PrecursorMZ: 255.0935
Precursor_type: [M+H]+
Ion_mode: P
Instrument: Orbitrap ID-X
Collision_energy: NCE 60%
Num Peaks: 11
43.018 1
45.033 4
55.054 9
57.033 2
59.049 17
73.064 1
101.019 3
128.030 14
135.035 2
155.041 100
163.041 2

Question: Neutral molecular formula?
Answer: C12H12F2N2O2
Question: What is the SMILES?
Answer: n1(C(C(=O)O)C(C)C)cnc2cc(F)c(F)cc21
